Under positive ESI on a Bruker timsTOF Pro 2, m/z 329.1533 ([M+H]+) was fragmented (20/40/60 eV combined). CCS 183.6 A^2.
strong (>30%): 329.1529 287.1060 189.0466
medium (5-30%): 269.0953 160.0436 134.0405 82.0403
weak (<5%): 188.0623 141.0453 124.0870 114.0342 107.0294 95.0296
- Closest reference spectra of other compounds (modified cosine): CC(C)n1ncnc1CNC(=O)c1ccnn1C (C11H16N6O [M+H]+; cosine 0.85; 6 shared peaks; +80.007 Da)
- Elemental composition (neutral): C16H17FN6O
- Losses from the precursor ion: C3H6 (propene) to 287.1060
- What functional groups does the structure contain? amide; benzene ring; pyrazole; aryl fluoride
- Structure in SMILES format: CC(C)n1cnnc1CNC(=O)c1ccn(-c2cccc(F)c2)n1
